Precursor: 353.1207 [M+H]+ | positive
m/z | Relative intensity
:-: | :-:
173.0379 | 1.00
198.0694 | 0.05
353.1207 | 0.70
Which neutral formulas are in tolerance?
C14H20N6OS2 (-1.6 ppm), C13H19ClF6N2 (-1.9 ppm), C16H27Cl2O2P (+2.4 ppm); 49 CHNOPSFCl formulas within 5 ppm
Which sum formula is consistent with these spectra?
C14H20N6OS2
State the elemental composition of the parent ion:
C14H21N6OS2+
Propose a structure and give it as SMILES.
CCNc1nc(C(=O)N2CCN(c3nc(CC)ns3)CC2)cs1
Instrument:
Orbitrap ID-X
CE:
20% (normalized)
